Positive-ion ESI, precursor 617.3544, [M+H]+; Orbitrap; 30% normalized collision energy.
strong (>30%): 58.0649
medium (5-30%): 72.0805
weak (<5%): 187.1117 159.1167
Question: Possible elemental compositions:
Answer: C32H48N4O8 (-0.1 ppm), C36H46ClFN6 (+2.4 ppm), C23H47F3N10O4S (+2.7 ppm), C34H42F2N8O (+3.5 ppm), C27H50Cl2N10O2 (-3.9 ppm); 178 CHNOPSFCl formulas within 5 ppm
Question: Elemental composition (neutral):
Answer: C32H48N4O8
Question: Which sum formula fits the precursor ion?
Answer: C32H49N4O8+
Question: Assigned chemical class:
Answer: Macrolactams
Question: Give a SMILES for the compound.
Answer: O=C1NC2=CC(=O)C(NCCN(C)C)=C(CC(C)CC(OC)C(O)C(C)C=C(C)C(OC(N)=O)C(OC)C=CC=C1C)C2=O
Question: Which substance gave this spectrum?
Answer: alvespimycin
Question: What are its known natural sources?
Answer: Trichosanthes kirilowii, Cullen corylifolium
